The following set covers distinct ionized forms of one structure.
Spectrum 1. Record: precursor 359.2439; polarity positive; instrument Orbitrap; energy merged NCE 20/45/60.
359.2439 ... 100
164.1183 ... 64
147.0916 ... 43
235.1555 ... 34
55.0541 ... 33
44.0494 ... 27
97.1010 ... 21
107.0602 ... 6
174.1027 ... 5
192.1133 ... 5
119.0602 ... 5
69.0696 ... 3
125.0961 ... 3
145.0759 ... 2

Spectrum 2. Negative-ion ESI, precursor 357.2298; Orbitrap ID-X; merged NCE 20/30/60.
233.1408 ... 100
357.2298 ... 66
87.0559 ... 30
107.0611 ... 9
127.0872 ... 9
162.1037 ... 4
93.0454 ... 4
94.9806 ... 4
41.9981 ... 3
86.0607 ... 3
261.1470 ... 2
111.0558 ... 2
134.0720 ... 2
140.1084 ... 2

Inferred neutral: 358.2366 from 359.2439 as [M+H]+, 358.2371 from 357.2298 as [M-H]-
Predicted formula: C20H30N4O2
Which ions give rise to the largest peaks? from the [M+H]+ precursor, 235.1555 C12H19N4O+, 164.1183 C9H14N3+, 147.0916 C9H11N2+, 55.0541 C4H7+, 44.0494 C2H6N+
Molecular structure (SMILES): CC(NC(=O)CC1CCCCC1)C(=O)NC1CCN(c2ccccn2)C1
